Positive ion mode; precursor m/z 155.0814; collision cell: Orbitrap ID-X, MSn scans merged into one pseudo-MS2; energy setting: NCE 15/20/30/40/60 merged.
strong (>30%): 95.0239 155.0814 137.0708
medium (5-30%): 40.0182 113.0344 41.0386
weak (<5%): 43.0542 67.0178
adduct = [M+H]+
formula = C7H10N2O2
fragments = 137.0708 C7H9N2O+; 113.0344 C4H5N2O2+; 95.0239 C4H3N2O+; 43.0542 C3H7+; 41.0386 C3H5+
neutral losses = H2O (water) to 137.0708, C3H6 (propene) to 113.0344
smiles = CC(C)n1ccc(C(=O)O)n1
